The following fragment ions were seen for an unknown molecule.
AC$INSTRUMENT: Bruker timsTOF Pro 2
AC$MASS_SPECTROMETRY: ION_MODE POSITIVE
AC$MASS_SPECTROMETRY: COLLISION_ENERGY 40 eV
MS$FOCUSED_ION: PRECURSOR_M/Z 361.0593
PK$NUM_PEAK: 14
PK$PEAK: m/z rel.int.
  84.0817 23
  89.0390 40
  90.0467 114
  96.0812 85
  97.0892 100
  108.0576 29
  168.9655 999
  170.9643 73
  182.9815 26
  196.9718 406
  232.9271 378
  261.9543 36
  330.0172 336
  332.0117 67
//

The [M+H]+ assignment implies a neutral mass of 361.0593 - 1.0073 = 360.0520 Da.
Elemental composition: C14H21BrN2O2S, +3.6 ppm, RDBE 5.
Explained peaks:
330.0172 C13H17BrNO2S+, loss of methylamine (CH5N)
261.9543 C8H9BrNO2S+, loss of C6H13N
232.9271 C7H6BrO2S+, loss of C7H16N2
168.9655 C7H6Br+, loss of C7H16N2O2S
97.0892 C6H11N+, loss of C8H11BrNO2S
96.0812 C6H10N+, loss of C8H12BrNO2S
90.0467 C7H6+, loss of C7H16BrN2O2S
89.0390 C7H5+, loss of C7H17BrN2O2S
Best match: CNCC1CCN(S(=O)(=O)c2cc(C)ccc2Br)CC1 [C14H21BrN2O2S]
